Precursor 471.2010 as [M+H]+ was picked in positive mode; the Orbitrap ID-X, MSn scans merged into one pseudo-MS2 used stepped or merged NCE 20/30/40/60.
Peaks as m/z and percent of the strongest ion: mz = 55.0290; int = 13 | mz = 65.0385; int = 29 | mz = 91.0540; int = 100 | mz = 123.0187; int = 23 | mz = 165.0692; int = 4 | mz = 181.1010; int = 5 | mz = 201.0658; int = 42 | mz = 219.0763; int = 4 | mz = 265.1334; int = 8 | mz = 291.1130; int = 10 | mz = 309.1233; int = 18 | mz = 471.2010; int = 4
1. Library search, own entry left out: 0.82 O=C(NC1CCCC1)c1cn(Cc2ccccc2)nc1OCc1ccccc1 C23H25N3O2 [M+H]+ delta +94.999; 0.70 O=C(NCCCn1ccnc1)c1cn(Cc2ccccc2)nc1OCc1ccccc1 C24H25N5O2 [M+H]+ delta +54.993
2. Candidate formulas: C13H31N10O5PS (0.0 ppm), C19H31Cl2F3N6 (-0.4 ppm), C23H22N10O2 (+2.1 ppm), C27H26N4O4 (-3.6 ppm); 125 CHNOPSFCl formulas within 5 ppm
3. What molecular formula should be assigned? C27H26N4O4
4. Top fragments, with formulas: 291.1130 C18H15N2O2+; 265.1334 C17H17N2O+; 201.0658 C11H9N2O2+; 91.0540 C7H7+
5. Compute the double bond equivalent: 17
6. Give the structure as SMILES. COc1ccc(NC(C)=O)cc1NC(=O)c1cn(Cc2ccccc2)nc1OCc1ccccc1
